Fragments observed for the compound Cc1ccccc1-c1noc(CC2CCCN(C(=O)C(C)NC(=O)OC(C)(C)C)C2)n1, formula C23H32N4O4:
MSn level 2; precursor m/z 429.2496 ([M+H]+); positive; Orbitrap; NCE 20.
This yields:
329.1976 ... 1000
258.1605 ... 239
126.0914 ... 123
